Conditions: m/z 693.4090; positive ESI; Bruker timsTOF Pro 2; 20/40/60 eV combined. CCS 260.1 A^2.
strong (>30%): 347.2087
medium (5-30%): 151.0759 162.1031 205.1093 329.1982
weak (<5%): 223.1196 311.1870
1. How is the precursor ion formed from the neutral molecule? [2M+H]+
2. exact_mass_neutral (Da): 346.2005
3. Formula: C18H26N4O3
4. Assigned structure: CCc1cc(C(=O)NCC2CC(c3nncn3C)CC2O)oc1CC
